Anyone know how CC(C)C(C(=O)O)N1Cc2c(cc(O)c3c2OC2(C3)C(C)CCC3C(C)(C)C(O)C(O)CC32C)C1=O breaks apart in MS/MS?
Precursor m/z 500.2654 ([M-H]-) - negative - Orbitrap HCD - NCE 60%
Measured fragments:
176.035	72
190.051	39
219.089	29
220.097	27
231.089	56
232.097	26
233.105	100
265.094	21
